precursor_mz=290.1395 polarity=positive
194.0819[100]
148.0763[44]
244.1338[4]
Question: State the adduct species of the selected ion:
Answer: [M+H]+
Question: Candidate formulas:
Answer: C8H21ClFN5O3 (+1.8 ppm), C7H21FN5O4P (+2.4 ppm), C16H19NO4 (+2.8 ppm), C11H20ClN5O2 (+5.8 ppm), C6H18ClF2N9 (-6.8 ppm); 23 CHNOPSFCl formulas within 10 ppm
Question: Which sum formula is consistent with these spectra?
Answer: C16H19NO4
Question: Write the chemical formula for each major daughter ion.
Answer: 244.1338 C15H18NO2+, 194.0819 C10H12NO3+, 148.0763 C9H10NO+
Question: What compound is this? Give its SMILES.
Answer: O=C(O)C1c2ccccc2OCCN1C(=O)CC1CCC1
Question: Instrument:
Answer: Bruker timsTOF Pro 2
Question: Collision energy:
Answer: 20 eV
Question: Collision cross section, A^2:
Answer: 165.6
